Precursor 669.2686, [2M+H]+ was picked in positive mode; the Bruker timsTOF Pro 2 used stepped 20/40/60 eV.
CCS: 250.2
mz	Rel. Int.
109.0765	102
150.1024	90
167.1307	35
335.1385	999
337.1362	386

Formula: C15H19ClN6O
Fragments: 335.1385 C15H20ClN6O+; 167.1307 C8H15N4+; 150.1024 C8H12N3+; 109.0765 C6H9N2+
Groups: amide; primary amine; pyrrolidine; imidazole; pyrazole; aryl chloride
Smiles: Cn1cncc1C1CN(C(=O)c2[nH]nc(C3CC3)c2Cl)CC1N
Name: rac-(3R,4S)-1-(4-chloro-3-cyclopropyl-1H-pyrazole-5-carbonyl)-4-(1-methyl-1H-imidazol-5-yl)pyrrolidin-3-amine
